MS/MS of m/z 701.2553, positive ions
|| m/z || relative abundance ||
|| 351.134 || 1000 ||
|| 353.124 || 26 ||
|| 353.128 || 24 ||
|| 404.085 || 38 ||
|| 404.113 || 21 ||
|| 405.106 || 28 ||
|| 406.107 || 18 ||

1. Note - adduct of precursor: [2M+H]+
2. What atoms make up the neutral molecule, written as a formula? C18H17F3N2O2
3. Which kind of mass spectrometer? Bruker timsTOF Pro 2
4. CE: 20 eV
5. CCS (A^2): 266.0
